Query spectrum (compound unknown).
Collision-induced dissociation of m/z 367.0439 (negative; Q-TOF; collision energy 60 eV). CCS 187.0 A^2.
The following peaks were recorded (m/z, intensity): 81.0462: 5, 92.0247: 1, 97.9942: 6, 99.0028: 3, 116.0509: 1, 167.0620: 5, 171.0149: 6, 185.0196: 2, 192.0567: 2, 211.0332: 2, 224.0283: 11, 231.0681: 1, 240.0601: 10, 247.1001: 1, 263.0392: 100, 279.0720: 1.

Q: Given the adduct [M-H]-, what is the neutral mass? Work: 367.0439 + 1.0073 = 368.0512 Da.
Formula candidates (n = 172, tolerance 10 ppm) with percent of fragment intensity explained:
C8H13F5N6OS2 -0.2 ppm, 99%
C16H12N6OS2 -0.6 ppm, 100%
C14H14FN4O3PS +1.0 ppm, 100%
Tied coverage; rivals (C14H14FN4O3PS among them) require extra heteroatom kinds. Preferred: C16H12N6OS2, -0.6 ppm, RDBE 14.
Fragment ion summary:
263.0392 C14H7N4S-, loss of C2H4N2OS
240.0601 C13H10N3S-, loss of C3HN3OS
224.0283 C12H6N3S-, loss of C4H5N3OS
81.0462 C4H5N2-, loss of C12H6N4OS2
The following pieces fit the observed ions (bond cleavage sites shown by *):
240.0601 *c1nc(-c2ccccc2)c(-c2nccn2C)s1
224.0283 *c1nc(-c2ccccc2)c(-c2nccn2*)s1
81.0462 *c1nccn1C
Answer: C16H12N6OS2, Cn1ccnc1-c1sc(NC(=O)c2cnns2)nc1-c1ccccc1
